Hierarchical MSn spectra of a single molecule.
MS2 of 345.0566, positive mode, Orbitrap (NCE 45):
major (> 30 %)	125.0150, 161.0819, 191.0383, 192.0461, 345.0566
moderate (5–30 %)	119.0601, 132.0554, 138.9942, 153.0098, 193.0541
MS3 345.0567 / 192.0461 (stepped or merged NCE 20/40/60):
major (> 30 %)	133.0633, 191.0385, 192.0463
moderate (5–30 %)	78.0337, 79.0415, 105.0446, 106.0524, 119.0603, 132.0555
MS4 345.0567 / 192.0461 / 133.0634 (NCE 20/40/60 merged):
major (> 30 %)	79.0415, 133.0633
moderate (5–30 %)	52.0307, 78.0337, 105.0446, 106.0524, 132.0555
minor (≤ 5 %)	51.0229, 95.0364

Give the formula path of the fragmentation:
C16H14ClN4OS+, minus C8H6ClO gives C8H8N4S+, minus CHNS gives C7H7N3+
adduct: [M+H]+
formula: C16H13ClN4OS
smiles: Cn1c(SCC(=O)c2ccc(Cl)cc2)nnc1-c1cccnc1
name: 1-(4-chlorophenyl)-2-{[4-methyl-5-(3-pyridinyl)-4H-1,2,4-triazol-3-yl]sulfanyl}ethanone
